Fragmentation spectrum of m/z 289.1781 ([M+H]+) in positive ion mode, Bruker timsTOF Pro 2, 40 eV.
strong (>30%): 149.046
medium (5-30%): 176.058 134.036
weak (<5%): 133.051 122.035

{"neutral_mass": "288.1699", "formula": "C14H20N6O", "smiles": "CC(C)CC1CC1NC(=O)c1cnn(C)c1-n1cnnc1"}
